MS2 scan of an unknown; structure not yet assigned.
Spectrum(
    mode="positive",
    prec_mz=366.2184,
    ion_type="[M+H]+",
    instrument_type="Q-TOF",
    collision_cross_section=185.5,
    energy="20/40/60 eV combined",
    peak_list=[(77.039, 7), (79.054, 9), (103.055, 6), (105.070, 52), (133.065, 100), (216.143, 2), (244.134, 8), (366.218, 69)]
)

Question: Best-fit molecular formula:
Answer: C22H27N3O2
Question: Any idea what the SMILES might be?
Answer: Cc1cc(C)cc(C(=O)N2CCCC(C(=O)NC(C)c3ccncc3)C2)c1
Question: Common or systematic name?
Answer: 1-(3,5-dimethylbenzoyl)-N-[1-(pyridin-4-yl)ethyl]piperidine-3-carboxamide
